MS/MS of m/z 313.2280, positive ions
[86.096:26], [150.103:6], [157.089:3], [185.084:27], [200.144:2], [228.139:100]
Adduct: [M+H]+
Candidate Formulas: C12H30ClFN6 (+0.9 ppm), C20H28N2O (+1.8 ppm), C18H33O2P (-3.5 ppm), C10H29FN8S (-4.1 ppm), C19H33ClO (-4.1 ppm); 7 CHNOPSFCl formulas within 5 ppm
Formula: C20H28N2O
Fragments: 228.139 C15H18NO+; 185.084 C12H11NO+; 86.096 C5H12N+
Groups: tertiary amine, benzene ring, pyridine, piperidine
Smiles: CCCCc1ccc2[nH]c(C)c(CN3CCCCC3)c(=O)c2c1
Instrument: Orbitrap ID-X
Collision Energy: 60% (normalized)
